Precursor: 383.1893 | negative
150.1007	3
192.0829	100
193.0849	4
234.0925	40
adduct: [M-H]-
candidate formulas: C21H25FN4O2 (+1.1 ppm), C19H30FN2O3P (-3.2 ppm), C12H29ClN8O4 (-9.0 ppm); 69 CHNOPSFCl formulas within 10 ppm
formula: C21H25FN4O2
fragments: 192.0829 C11H11FNO-
groups: amide, lactam, benzene ring, pyrazole, aryl fluoride
name: 1-cyclopropyl-N-[(4-fluoro-3-methylphenyl)methyl]-2-(1-methyl-1H-pyrazol-5-yl)-6-oxopiperidine-3-carboxamide
smiles: Fc1ccc(CNC(=O)C2CCC(=O)N(C3CC3)C2c2ccnn2C)cc1C
instrument: Bruker timsTOF Pro 2
collision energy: 40 eV
ccs: 197.5
